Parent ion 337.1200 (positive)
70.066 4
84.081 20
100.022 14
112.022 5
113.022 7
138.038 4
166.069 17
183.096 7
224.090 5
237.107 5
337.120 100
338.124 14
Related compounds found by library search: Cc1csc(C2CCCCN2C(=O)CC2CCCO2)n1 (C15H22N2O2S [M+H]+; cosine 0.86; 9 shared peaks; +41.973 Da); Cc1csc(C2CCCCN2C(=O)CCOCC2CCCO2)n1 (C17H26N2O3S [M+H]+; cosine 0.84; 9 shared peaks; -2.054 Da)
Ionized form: [M+H]+
Based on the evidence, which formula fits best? C14H19F3N2O2S
Precursor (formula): C14H20F3N2O2S+
Q: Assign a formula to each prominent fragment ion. 84.081 C5H10N+, 70.066 C4H8N+
Characteristic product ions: 84.081 = tetrahydropyridinium (piperidine type)
Propose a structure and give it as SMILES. Cc1csc(C2CCCCN2C(=O)CCOCC(F)(F)F)n1
Record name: 1-[2-(4-methyl-1,3-thiazol-2-yl)piperidin-1-yl]-3-(2,2,2-trifluoroethoxy)propan-1-one
MS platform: Bruker timsTOF Pro 2
Which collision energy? 20/40/60 eV combined
Collision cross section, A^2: 163.5
